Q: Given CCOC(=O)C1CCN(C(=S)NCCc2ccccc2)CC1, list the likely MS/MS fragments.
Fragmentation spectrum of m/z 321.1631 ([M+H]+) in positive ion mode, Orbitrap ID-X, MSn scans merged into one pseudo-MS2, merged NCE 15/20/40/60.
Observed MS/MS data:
Peak m/z  INTENSITY
42.0339  44
55.0542  214
56.0494  248
67.0541  66
69.0698  94
71.9901  140
84.0807  548
94.0650  73
105.0697  128
112.0756  453
113.0596  33
126.0371  144
154.0319  52
158.1174  999
200.0740  305
321.1633  372
